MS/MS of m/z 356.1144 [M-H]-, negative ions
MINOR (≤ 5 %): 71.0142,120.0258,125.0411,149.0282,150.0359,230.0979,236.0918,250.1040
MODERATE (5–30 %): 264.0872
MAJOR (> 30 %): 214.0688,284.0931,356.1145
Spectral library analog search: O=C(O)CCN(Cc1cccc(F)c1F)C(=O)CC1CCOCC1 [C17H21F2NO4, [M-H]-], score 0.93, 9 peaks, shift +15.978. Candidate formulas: C19H19NO6 (+1.2 ppm), C13H25Cl2N3O4 (-1.5 ppm), C17H21F2NO3S (+1.8 ppm), C11H22Cl2FN7O (-8.4 ppm), C13H23ClF2N3O2P (+9.0 ppm); 74 CHNOPSFCl formulas within 10 ppm. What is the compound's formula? C17H21F2NO3S. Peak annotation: 284.0931 C14H16F2NOS-; 214.0688 C10H10F2NO2-. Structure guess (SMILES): O=C(O)CCN(Cc1cccc(F)c1F)C(=O)CC1CCSCC1. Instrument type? Bruker timsTOF Pro 2. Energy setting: 20 eV. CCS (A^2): 181.0.
